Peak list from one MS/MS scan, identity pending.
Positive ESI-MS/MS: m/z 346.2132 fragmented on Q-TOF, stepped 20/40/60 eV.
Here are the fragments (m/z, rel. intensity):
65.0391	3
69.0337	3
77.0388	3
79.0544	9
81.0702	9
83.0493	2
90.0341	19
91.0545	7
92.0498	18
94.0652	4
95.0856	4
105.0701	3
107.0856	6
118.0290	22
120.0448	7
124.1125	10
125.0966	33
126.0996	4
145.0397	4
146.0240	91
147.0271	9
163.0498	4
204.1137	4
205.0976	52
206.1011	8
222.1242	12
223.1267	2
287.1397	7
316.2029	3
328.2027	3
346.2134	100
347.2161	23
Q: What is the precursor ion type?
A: [M+H]+
Q: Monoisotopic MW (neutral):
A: 345.2052
Q: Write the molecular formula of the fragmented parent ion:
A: C19H28N3O3+
Q: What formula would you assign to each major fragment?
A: 205.0976 C11H13N2O2+; 146.0240 C8H4NO2+; 125.0966 C8H13O+; 118.0290 C7H4NO+; 90.0341 C6H4N+
Q: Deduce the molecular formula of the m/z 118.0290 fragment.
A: C7H4NO+
Q: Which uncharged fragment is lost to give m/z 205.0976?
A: C8H15NO
Q: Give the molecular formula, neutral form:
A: C19H27N3O3
Q: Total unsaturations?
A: 8
Q: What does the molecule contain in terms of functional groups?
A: amide, urea, benzene ring
Q: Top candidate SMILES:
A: CC(C)NC(=O)Nc1cccc(C(=O)NC2(C)CCOC2C2CC2)c1
